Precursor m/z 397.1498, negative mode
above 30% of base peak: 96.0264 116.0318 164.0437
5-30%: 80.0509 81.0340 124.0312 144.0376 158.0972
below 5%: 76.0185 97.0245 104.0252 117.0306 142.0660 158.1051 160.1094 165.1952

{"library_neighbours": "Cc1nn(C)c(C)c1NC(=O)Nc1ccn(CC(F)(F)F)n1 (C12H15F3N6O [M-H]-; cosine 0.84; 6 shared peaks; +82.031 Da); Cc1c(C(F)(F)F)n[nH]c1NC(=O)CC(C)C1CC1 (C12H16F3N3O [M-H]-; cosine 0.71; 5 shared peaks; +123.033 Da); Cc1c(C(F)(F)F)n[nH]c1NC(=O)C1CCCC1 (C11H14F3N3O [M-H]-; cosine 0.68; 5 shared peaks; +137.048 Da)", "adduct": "[M+HCOO]-", "candidate_formulas": "C17H19F3N4O (+1.4 ppm), C19H28O2S2 (-4.2 ppm), C19H20N4O3 (-5.5 ppm), C17H25ClN4S (+7.8 ppm), C15H21FN6OS (+9.8 ppm); 61 CHNOPSFCl formulas within 10 ppm", "formula": "C17H19F3N4O", "rdbe": "9", "smiles": "CC1(C)CC(NC(=O)Nc2ccn(CC(F)(F)F)n2)c2ccccc21", "instrument": "Bruker timsTOF Pro 2", "collision_energy": "40 eV", "ccs": "200.8"}
